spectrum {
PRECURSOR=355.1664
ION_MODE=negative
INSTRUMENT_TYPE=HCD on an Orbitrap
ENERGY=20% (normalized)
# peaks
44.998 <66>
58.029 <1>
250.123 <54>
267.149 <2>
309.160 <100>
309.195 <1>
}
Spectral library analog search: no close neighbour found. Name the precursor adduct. [M+HCOO]-. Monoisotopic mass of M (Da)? 310.1681. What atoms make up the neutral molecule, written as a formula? C19H22N2O2. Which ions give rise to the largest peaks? 309.160 C19H21N2O2-; 250.123 C17H16NO-. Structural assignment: C(=O)(NC(C)c1ccccc1)C(Cc1ccccc1)NC(C)=O.
